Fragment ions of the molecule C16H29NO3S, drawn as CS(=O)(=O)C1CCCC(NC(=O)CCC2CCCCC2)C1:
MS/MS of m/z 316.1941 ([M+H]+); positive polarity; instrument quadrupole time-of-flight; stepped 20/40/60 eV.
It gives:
strong (>30%): 178.090 [C7H16NO2S+] 236.202 [C15H26NO+] 316.195 [C16H30NO3S+]
medium (5-30%): 79.055 [C6H7+] 81.070 [C6H9+] 93.070 [C7H9+] 98.097 [C6H12N+] 121.101 [C9H13+] 156.139 [C9H18NO+]
weak (<5%): 77.039 [C6H5+] 81.000 [CH5O2S+] 95.086 [C7H11+] 139.112 [C9H15O+]
